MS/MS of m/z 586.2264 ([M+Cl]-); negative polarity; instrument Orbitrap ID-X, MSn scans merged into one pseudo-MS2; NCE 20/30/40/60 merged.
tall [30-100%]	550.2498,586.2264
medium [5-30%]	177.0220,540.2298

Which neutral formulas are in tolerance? C27H44Cl2FNO5 (-1.9 ppm), C31H39Cl2N5 (-2.3 ppm), C24H43ClF4NO4P (+2.8 ppm), C21H41F4N5O3S2 (-3.1 ppm), C21H42Cl2F3N7S (+3.3 ppm); 157 CHNOPSFCl formulas within 5 ppm. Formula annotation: C31H39Cl2N5. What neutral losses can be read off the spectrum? ClH (hydrogen chloride) to 550.2498. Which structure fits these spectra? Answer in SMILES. CN(CCCCCCNc1ccnc2cc(Cl)ccc12)CCCCCCNc1ccnc2cc(Cl)ccc12.
